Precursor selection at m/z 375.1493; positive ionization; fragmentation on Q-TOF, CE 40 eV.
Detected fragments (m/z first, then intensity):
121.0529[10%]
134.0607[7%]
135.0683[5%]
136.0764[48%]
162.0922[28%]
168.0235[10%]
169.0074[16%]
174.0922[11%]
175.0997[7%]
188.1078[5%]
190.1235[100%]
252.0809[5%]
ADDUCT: [M+H]+
FORMULA: C18H22N4O3S
SMILES: c1(C(=O)NC2CCN(c3ccccc3OC)CC2)csc(NC(C)=O)n1
